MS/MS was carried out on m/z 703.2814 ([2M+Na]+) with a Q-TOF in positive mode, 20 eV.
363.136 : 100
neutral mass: 340.1457
formula: C16H24N2O4S
